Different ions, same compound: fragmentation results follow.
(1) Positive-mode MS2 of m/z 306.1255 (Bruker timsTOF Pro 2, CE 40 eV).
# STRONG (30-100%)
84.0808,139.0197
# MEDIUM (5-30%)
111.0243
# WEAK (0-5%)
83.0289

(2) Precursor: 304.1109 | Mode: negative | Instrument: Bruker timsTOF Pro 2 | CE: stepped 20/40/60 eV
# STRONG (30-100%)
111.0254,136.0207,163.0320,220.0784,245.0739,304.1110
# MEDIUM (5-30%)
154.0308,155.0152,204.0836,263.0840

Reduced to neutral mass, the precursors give 305.1182 from 306.1255 as [M+H]+, 305.1182 from 304.1109 as [M-H]-.
1. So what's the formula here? C15H16FN3O3
2. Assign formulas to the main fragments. from the [M-H]- precursor, 263.0840 C13H12FN2O3-; 245.0739 C13H10FN2O2-; 220.0784 C12H11FNO2-; 136.0207 C7H3FNO-; 111.0254 C6H4FO-
3. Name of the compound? 4-fluoro-2-[2-(3-methyl-1,2,4-oxadiazol-5-yl)piperidine-1-carbonyl]phenol
4. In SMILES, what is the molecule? Cc1noc(C2CCCCN2C(=O)c2cc(F)ccc2O)n1
